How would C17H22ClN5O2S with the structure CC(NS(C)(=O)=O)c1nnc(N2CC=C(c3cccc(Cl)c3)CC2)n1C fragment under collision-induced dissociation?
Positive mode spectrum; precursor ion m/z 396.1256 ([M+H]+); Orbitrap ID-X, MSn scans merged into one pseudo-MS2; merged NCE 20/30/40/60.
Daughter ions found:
42.0338 (6), 43.0291 (10), 44.0495 (14), 54.0338 (3), 55.0290 (2), 56.0494 (3), 57.0447 (6), 68.0494 (7), 69.0446 (10), 70.0399 (4), 82.0399 (12), 83.0603 (3), 108.0555 (4), 111.0664 (74), 122.0269 (6), 137.0821 (47), 138.0773 (3), 232.0864 (100), 396.1253 (17)
